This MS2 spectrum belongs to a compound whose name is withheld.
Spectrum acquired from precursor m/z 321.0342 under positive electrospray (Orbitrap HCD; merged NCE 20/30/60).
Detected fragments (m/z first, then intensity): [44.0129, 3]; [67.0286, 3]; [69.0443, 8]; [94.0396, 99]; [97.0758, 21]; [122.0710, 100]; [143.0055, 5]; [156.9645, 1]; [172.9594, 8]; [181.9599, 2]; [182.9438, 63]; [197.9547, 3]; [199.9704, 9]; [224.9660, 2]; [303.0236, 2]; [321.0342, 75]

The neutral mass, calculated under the [M+H]+ assumption, is 321.0342 - 1.0073 = 320.0269 Da.
The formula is C13H13BrN4O (-1.1 ppm, RDBE 9).
Explaining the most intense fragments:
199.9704 C7H7BrNO+, loss of C6H7N3
182.9438 C7H4BrO+, loss of C6H10N4
122.0710 C6H8N3+, loss of C7H6BrNO
97.0758 C5H9N2+, loss of C8H5BrN2O
94.0396 C4H4N3+, loss of C9H10BrNO
Substructure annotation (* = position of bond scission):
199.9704 *NC(=O)c1ccc(Br)cc1
182.9438 *C(=O)c1ccc(Br)cc1
122.0710 *N=Cc1cnn(CC)c1
97.0758 *c1cnn(CC)c1
Output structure c1cc(C(=O)NN=Cc2cnn(CC)c2)ccc1Br, formula C13H13BrN4O.
